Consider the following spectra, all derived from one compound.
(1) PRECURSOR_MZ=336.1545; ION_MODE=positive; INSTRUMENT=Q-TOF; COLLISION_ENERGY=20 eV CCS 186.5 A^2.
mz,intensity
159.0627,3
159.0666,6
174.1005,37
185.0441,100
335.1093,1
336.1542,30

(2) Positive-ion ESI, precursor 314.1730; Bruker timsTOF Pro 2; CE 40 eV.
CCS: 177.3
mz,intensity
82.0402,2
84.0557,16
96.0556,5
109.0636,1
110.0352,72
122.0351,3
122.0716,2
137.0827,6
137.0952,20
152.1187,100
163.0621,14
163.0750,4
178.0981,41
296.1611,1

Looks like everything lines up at 313.1653 from 336.1545 as [M+Na]+, 313.1657 from 314.1730 as [M+H]+ neutral.
formula: C15H19N7O
fragments: from the [M+Na]+ precursor, 185.0441 C7H6N4NaO+, 174.1005 C8H13N3Na+, 159.0666 C8H7N4+, 159.0627 C6H8N4Na+
smiles: CC(C)(C)c1ccc(NC(=O)Nc2ccn(CCC#N)n2)nn1
